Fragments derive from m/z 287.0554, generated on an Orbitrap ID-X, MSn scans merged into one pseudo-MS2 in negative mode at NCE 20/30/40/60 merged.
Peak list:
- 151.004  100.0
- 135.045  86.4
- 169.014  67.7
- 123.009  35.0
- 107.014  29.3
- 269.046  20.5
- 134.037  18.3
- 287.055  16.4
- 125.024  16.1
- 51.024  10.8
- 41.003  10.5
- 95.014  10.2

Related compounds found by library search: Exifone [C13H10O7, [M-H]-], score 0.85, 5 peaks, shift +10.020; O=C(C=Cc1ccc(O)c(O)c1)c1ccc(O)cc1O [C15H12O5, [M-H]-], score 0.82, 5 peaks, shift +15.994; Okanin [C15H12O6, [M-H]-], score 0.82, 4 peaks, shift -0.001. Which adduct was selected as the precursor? [M-H]-. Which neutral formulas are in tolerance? C9H13N4O5P (+1.1 ppm), C10H19Cl2FN2S (-1.1 ppm), C14H7F3N4 (+1.4 ppm), C15H12O6 (-2.5 ppm), C8H9FN6O5 (+2.9 ppm); 25 CHNOPSFCl formulas within 5 ppm. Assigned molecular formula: C15H12O6. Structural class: Phenylpropanoids and polyketides > Flavonoids. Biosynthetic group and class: Shikimates and Phenylpropanoids / Flavonoids. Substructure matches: ketone; phenol; benzene ring. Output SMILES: O=C1CC(c2ccc(O)c(O)c2)Oc2c1ccc(O)c2O. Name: Isookanin. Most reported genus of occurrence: Acacia.
